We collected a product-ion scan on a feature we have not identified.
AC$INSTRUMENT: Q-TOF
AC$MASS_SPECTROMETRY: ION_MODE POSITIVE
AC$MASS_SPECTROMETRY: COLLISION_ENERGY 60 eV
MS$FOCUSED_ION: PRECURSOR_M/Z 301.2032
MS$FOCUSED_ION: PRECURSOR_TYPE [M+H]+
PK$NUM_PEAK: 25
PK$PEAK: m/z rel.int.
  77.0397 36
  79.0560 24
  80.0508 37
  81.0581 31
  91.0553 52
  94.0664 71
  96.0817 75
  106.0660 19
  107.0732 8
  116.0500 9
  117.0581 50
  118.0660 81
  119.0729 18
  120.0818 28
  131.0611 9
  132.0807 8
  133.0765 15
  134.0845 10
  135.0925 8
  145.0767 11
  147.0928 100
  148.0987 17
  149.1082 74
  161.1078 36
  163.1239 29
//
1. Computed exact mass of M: 300.1950
2. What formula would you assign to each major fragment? 147.0928 C9H11N2+, 118.0660 C8H8N+, 96.0817 C6H10N+
3. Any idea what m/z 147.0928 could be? C9H11N2+
4. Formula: C17H24N4O
5. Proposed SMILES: CN(C)c1nccc2c1CN(C(=O)C13CCC1CNC3)CC2
